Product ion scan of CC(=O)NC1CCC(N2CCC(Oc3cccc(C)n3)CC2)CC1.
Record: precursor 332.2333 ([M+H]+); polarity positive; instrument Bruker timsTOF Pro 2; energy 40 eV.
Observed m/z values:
DOMINANT (30-100%) at m/z 81.0707 [C6H9+] 84.0815 [C5H10N+] 98.0971 [C6H12N+] 140.1075 [C8H14NO+] 223.1811 [C13H23N2O+].
INTERMEDIATE (5-30%) at m/z 79.0549 [C6H7+] 96.0815 [C6H10N+] 110.0607 [C6H8NO+] 110.0967 [C7H12N+] 164.1438 [C11H18N+] 169.1341 [C9H17N2O+].
MINOR (0-5%) at m/z 181.1705 [C11H21N2+].
